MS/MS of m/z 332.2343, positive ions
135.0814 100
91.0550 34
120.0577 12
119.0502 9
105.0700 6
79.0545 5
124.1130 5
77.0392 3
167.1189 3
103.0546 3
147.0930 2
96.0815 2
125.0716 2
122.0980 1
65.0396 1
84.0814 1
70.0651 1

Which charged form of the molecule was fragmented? [M+H]+
Formula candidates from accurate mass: C17H34NO3P (-1.8 ppm), C19H29N3O2 (+3.2 ppm), C16H30F5N (-8.5 ppm); 13 CHNOPSFCl formulas within 10 ppm
Elemental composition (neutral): C19H29N3O2
2D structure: COc1ccc(CN(C)C(=O)NC2CCN(C3CC3)CC2)cc1C
Instrument: Bruker timsTOF Pro 2
Which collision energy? 60 eV
Collision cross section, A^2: 183.4
